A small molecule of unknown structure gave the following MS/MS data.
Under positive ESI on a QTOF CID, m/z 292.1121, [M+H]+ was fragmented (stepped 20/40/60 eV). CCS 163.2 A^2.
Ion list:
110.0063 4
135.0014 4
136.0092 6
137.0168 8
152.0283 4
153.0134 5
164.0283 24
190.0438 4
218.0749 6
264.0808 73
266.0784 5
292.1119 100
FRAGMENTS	264.0808 C12H14N3O2S+, 164.0283 C7H6N3S+, 137.0168 C6H5N2S+
FORMULA	C14H17N3O2S
SMILES	n1cnc2sccc2c1N1CCCC(C(=O)OCC)C1
NAME	ethyl 1-{thieno[2,3-d]pyrimidin-4-yl}piperidine-3-carboxylate
